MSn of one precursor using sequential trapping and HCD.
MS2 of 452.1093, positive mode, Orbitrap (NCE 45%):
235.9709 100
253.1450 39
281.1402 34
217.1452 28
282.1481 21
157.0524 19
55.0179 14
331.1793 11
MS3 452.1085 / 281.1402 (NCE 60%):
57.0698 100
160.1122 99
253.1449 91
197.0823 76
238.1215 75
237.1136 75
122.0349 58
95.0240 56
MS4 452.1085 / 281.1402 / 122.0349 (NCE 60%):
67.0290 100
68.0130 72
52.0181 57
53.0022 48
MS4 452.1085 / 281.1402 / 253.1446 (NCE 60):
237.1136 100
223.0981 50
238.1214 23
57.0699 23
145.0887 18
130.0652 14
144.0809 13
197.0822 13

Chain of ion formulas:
C22H23BrN5O+, minus C6H6BrN gives C16H17N4O+, minus CO gives C15H17N4+
What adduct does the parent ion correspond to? [M+H]+. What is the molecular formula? C22H22BrN5O. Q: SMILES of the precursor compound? CC(C)(C)c1ccc(-c2nc3nc(CNc4ccc(Br)cc4)cc(=O)n3[nH]2)cc1. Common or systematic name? 5-{[(4-BROMOPHENYL)AMINO]METHYL}-2-(4-TERT-BUTYLPHENYL)-4H,7H-[1,2,4]TRIAZOLO[1,5-A]PYRIMIDIN-7-ONE.
